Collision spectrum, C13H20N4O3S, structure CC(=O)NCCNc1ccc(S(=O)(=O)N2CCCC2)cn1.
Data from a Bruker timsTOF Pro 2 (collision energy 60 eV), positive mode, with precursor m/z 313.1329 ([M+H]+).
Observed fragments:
Peak m/z            relative abundance
78.0346             33
86.0610             51
109.0768            15
119.0613            39
120.0688            100
121.0762            26
137.0717            47
161.0958            47
